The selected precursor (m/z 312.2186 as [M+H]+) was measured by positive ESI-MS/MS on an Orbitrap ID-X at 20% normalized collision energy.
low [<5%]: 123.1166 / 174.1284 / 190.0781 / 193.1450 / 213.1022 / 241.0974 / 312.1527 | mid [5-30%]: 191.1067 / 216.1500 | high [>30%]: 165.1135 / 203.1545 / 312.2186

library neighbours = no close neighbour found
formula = C18H25N5
fragments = 165.1135 C8H13N4+
smiles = CCNc1ccnc(N2CCN(CCc3ccccc3)CC2)n1
name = N-ethyl-2-[4-(2-phenylethyl)piperazin-1-yl]pyrimidin-4-amine
